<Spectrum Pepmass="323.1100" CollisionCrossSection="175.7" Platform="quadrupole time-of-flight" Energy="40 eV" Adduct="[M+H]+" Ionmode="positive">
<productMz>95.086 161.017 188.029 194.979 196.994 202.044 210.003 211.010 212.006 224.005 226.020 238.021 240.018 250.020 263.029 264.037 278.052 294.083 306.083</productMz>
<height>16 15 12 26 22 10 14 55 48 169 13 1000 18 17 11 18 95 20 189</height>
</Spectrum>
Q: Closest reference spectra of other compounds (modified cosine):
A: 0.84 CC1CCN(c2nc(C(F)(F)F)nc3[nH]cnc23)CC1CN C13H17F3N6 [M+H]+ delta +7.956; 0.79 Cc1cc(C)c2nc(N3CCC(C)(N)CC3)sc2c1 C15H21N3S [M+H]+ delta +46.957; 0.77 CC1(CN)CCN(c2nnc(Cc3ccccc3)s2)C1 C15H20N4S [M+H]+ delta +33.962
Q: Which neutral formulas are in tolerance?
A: C10H16F2N6O2S (+1.2 ppm), C15H19ClN4S (+2.6 ppm), C15H13F3N4O (-4.4 ppm), C8H20ClFN4O6 (-8.7 ppm), C11H15N8O2P (-8.8 ppm); 66 CHNOPSFCl formulas within 10 ppm
Q: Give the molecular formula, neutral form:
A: C15H19ClN4S
Q: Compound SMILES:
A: CC(N)C1CCCN(c2ccc(-c3ccc(Cl)s3)nn2)C1
